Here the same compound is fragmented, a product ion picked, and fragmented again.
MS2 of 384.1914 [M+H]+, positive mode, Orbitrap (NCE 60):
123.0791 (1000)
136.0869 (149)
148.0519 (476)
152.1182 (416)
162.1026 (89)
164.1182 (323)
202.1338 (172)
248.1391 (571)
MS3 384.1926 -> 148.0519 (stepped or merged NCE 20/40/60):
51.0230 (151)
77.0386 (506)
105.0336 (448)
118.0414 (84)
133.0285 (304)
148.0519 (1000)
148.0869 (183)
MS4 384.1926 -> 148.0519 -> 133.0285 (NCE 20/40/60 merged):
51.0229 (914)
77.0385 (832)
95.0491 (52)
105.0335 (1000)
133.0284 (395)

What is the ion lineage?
C21H26N3O4+ -(C12H18N3O2)-> C9H8O2+ -(CH3)-> C8H5O2+
formula	C21H25N3O4
smiles	C(C)Cc1nc(C)cc(N2CC3c4cccc(OC)c4OCC3(C(=O)O)C2)n1
